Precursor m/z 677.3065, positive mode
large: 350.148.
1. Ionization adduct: [2M+Na]+
2. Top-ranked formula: C18H21N3O3
3. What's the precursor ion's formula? C36H42N6NaO6+
4. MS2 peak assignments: 350.148 C18H21N3NaO3+
5. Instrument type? Bruker timsTOF Pro 2
6. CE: 40 eV
7. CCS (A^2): 259.2
